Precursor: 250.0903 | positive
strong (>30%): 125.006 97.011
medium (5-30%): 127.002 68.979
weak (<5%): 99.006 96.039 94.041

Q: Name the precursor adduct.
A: [M+H-H2O]+
Q: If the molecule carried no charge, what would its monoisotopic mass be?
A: 267.0929
Q: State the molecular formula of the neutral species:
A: C13H17NO3S
Q: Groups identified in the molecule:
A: carboxylic acid; amide; thiophene
Q: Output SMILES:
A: c1(C(=O)N(CC(C)C(=O)O)C2CC2)cscc1C
Q: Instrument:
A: Bruker timsTOF Pro 2
Q: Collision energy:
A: 60 eV
Q: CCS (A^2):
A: 149.8
